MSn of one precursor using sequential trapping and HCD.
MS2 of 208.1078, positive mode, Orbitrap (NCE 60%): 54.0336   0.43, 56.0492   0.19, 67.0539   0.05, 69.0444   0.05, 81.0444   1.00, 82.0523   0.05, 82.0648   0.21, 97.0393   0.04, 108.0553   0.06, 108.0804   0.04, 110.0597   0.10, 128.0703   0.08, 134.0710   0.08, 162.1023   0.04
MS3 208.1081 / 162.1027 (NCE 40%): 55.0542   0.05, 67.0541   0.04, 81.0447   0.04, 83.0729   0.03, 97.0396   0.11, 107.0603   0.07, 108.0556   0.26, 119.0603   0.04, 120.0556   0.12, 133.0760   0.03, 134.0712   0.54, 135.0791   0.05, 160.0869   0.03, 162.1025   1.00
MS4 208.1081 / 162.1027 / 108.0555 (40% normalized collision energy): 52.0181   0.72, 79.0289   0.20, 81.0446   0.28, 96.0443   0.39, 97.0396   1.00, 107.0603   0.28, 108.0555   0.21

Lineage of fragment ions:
C10H14N3O2+, minus CH2O2 gives C9H12N3+, minus C4H6 gives C5H6N3+
ADDUCT: [M+H]+
FORMULA: C10H13N3O2
SMILES: O=C(O)C1CCCN(c2cnccn2)C1
